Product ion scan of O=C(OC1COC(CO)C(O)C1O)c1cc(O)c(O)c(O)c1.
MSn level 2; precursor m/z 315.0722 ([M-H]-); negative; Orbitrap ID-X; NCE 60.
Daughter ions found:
55.0186:5 57.0342:3 59.0135:8 71.0135:10 73.0292:4 78.0108:5 83.0136:5 85.0292:4 95.0136:4 101.0242:15 107.0136:30 111.0086:5 113.0243:5 123.0087:27 124.0164:100 125.0242:62 136.9880:3 139.0036:6 140.0115:9 169.0142:15
